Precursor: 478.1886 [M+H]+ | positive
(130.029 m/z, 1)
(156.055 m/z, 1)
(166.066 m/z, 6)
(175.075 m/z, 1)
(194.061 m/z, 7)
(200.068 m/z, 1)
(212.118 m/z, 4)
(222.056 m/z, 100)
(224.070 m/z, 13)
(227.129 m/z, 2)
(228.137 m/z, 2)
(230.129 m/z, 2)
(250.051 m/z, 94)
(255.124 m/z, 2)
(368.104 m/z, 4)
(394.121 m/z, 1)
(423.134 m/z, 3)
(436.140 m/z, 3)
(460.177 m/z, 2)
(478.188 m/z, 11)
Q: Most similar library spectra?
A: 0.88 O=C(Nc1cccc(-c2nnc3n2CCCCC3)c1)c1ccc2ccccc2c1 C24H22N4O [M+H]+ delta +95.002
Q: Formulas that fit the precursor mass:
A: C28H23N5O3 (+2.6 ppm), C14H29F6N5O4S (-6.5 ppm), C27H28ClF4N (-7.0 ppm); 244 CHNOPSFCl formulas within 10 ppm
Q: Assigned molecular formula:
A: C28H23N5O3
Q: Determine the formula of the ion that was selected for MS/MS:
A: C28H24N5O3+
Q: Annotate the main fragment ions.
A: 423.134 C24H17N5O3+, 250.051 C15H8NO3+, 224.070 C14H10NO2+, 222.056 C14H8NO2+, 212.118 C13H14N3+, 194.061 C13H8NO+, 166.066 C12H8N+
Q: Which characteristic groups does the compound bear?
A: amide, imide, benzene ring
Q: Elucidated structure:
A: C1CCCCc2nnc(-c3cccc(NC(=O)c4cccc(N5C(=O)c6ccccc6C5=O)c4)c3)n21
Q: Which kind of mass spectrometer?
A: Bruker timsTOF Pro 2
Q: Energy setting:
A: 60 eV
Q: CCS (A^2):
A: 221.4
